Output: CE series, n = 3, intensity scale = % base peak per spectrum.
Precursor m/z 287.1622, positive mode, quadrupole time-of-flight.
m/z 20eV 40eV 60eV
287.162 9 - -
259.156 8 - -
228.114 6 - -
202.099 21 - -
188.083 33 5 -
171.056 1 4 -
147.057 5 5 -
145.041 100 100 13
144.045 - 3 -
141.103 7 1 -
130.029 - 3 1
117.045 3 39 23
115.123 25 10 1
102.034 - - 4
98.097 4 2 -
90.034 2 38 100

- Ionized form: [M+H]+
- Fragment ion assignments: 115.123 C6H15N2+, 90.034 C6H4N+
- Which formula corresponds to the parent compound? C14H18N6O
- Proposed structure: C(=O)(c1ccccc1-n1cnnn1)N1CCN(C)CC1C
